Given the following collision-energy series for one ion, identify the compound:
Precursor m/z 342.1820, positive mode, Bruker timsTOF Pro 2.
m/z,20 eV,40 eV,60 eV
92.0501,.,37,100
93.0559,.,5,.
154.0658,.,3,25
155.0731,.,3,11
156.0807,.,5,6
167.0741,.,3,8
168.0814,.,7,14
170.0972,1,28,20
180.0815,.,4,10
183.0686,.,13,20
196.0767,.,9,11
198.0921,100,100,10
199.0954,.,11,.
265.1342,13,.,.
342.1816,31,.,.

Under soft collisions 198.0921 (C13H12NO+) leads; under hard collisions 92.0501 (C6H6N+) leads.
- Ion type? [M+H]+
- Exercise: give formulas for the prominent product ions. 265.1342 C17H17N2O+; 198.0921 C13H12NO+; 196.0767 C13H10NO+; 183.0686 C12H9NO+; 170.0972 C12H12N+; 168.0814 C12H10N+; 155.0731 C11H9N+; 154.0658 C11H8N+
- Suggest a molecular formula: C19H23N3O3
- Chemical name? (2S,4S)-4-methoxy-1-({2-[(pyridin-2-yl)methoxy]phenyl}methyl)pyrrolidine-2-carboxamide
- Give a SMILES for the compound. COC1CC(C(N)=O)N(Cc2ccccc2OCc2ccccn2)C1
